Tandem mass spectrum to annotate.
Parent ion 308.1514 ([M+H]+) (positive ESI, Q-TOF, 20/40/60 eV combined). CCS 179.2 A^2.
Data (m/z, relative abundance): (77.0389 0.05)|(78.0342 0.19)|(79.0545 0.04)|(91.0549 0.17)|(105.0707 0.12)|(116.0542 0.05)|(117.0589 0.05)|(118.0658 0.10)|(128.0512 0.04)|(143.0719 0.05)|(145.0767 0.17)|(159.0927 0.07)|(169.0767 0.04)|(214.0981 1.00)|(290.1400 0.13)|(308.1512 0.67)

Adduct [M+H]+ -> M = 308.1514 - 1.0073 = 307.1441 Da
Mass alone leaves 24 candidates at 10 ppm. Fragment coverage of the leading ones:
C14H18FN5O2 -1.1 ppm, 96%
C17H17N5O +2.6 ppm, 96%
C15H22N3O2P -2.7 ppm, 96%
Coverage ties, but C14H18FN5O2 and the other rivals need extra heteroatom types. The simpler C17H17N5O is right (+2.6 ppm; RDBE 12).
My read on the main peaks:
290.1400 C17H16N5+, loss of water (H2O)
214.0981 C12H12N3O+, loss of C5H6N2
169.0767 C11H9N2+, loss of C6H9N3O
105.0707 C8H9+, loss of C9H9N5O
91.0549 C7H7+, loss of C10H11N5O
78.0342 C5H4N+, loss of C12H14N4O
77.0389 C6H5+, loss of C11H13N5O; phenyl
This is 2-(2,4-dimethylphenyl)-5-methyl-N-(pyridin-2-yl)-2H-1,2,3-triazole-4-carboxamide (C17H17N5O): c1(-n2nc(C)c(C(=O)Nc3ccccn3)n2)ccc(C)cc1C
